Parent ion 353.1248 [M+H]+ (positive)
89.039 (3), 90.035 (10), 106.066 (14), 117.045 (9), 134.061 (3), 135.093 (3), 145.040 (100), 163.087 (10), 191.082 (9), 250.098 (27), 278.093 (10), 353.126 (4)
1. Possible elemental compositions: C18H16N4O4 (+1.0 ppm), C12H22Cl2N6O2 (-1.7 ppm), C13H25ClN4OS2 (+4.8 ppm), C18H16F4N2O (-6.7 ppm); 92 CHNOPSFCl formulas within 10 ppm
2. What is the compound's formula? C18H16N4O4
3. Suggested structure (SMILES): O=C(O)CNC(=O)Cc1ccc(NC(=O)c2n[nH]c3ccccc23)cc1
4. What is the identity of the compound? 2-{2-[4-(1H-indazole-3-amido)phenyl]acetamido}acetic acid
5. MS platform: Bruker timsTOF Pro 2
6. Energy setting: stepped 20/40/60 eV
7. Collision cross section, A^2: 185.4
